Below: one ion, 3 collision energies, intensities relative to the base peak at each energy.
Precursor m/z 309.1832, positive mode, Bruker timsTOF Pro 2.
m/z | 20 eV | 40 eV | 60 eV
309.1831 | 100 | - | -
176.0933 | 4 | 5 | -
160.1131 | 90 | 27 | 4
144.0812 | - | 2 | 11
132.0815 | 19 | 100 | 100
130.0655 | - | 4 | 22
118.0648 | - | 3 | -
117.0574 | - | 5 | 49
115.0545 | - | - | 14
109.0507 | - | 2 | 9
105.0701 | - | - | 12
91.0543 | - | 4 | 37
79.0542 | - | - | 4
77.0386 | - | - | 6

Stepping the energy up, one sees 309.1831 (C17H21N6+) lose its lead to 132.0815 (C9H10N+).
Determine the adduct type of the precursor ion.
[M+H]+
Fragment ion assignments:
160.1131 C11H14N+, 144.0812 C10H10N+, 132.0815 C9H10N+, 130.0655 C9H8N+, 117.0574 C8H7N+, 115.0545 C9H7+, 105.0701 C8H9+, 91.0543 C7H7+
Give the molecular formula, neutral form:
C17H20N6
Predicted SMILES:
c1nc2nc(C)cc(NCCN3CCCc4ccccc43)n2n1
Which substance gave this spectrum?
5-methyl-N-[2-(1,2,3,4-tetrahydroquinolin-1-yl)ethyl]-[1,2,4]triazolo[1,5-a]pyrimidin-7-amine
